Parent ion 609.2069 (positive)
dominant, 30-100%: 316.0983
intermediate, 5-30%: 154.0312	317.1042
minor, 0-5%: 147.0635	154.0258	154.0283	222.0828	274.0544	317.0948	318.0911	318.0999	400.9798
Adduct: [2M+Na]+
Formula: C15H19NO3S
Fragments: 316.0983 C15H19NNaO3S+; 154.0312 C7H8NOS+
Groups: amide, thioether, benzene ring
Smiles: C=CCSCC(=O)NC(C)(C)c1ccc2c(c1)OCO2
Instrument: Bruker timsTOF Pro 2
Collision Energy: 40 eV
Ccs: 233.6
